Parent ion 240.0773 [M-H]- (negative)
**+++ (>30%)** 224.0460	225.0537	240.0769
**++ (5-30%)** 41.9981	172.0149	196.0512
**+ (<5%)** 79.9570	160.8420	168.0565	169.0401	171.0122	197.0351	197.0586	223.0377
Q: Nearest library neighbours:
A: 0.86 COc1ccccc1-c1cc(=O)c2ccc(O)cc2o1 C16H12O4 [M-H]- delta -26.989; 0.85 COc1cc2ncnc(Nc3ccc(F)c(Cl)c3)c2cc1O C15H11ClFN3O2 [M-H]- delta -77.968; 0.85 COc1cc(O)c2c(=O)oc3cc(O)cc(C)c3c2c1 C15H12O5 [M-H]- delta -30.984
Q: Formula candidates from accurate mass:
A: C10H15ClF3N (+0.3 ppm), C8H12ClN7 (+1.3 ppm), C13H11N3O2 (-2.3 ppm), C8H11F4N3O (+3.1 ppm), C5H13ClFN7O (-3.5 ppm)
Q: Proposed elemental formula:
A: C13H11N3O2
Q: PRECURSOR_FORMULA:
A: C13H10N3O2-
Q: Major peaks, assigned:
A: 225.0537 C12H7N3O2-, 224.0460 C12H6N3O2-, 197.0586 C11H7N3O-, 196.0512 C11H6N3O-, 168.0565 C10H6N3-, 41.9981 CNO-
Q: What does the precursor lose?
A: CH3 (a methyl radical) to 225.0537
Q: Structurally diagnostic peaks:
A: 41.9981 = cyanate
Q: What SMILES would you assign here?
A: COc1ccc2c(c1)C(=Cc1cnc[nH]1)C(=O)N2
Q: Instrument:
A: Orbitrap ID-X
Q: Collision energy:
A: NCE 20/30/60 merged
